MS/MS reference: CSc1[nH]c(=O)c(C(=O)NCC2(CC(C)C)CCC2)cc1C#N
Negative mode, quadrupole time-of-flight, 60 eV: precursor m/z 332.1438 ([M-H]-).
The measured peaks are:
(90.021,14%) C5H2N2- / (92.013,8%) / (118.017,15%) C6H2N2O- / (119.025,100%) C6H3N2O- / (121.994,7%) C5H2N2S- / (132.033,16%) / (148.981,7%) C6HN2OS- / (175.038,6%) C8H5N3O2- / (176.976,6%) C7HN2O2S- / (206.003,13%) C8H4N3O2S- / (215.070,7%) / (258.124,8%) C14H16N3O2-
